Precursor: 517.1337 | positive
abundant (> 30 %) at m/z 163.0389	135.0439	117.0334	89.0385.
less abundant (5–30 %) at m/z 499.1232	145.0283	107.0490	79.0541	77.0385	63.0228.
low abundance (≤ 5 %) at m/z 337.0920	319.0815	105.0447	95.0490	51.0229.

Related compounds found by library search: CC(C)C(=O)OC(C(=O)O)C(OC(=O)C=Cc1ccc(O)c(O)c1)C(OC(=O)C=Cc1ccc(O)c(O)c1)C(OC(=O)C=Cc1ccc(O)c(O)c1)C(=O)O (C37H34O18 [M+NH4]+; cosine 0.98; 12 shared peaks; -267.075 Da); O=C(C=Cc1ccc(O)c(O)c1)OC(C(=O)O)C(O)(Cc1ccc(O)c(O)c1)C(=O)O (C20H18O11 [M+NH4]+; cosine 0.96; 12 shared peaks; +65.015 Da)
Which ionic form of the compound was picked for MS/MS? [M+H]+
Formula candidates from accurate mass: C25H24O12 (-0.7 ppm), C22H22ClFN8O2S (+1.0 ppm), C19H30Cl2N2O10 (-2.6 ppm); 287 CHNOPSFCl formulas within 5 ppm
Proposed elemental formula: C25H24O12
Which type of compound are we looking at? Organooxygen compounds
Notes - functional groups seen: carboxylic acid; ester; phenol; alcohol; benzene ring
Which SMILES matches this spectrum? O=C(C=Cc1ccc(O)c(O)c1)OC1C(O)CC(OC(=O)C=Cc2ccc(O)c(O)c2)(C(=O)O)CC1O
What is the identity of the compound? 1,4-Dicaffeoylquinic acid
Literature-reported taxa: Echinacea angustifolia, Echinacea purpurea, Echinacea pallida, among others
Instrument: Orbitrap ID-X, MSn scans merged into one pseudo-MS2
Which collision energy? stepped or merged NCE 15/20/40/60
